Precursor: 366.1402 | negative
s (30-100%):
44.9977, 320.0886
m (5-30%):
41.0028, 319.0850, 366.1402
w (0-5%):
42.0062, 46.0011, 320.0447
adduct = [M+Cl]-
neutral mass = 331.1707
formula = C15H23F2N3O3
fragments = 41.0028 C2HO-
smiles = CNC(=O)C12CCOCC1CN(C(=O)NC1CCC(F)(F)C1)C2
instrument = Orbitrap ID-X
collision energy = merged NCE 15/20/30/60
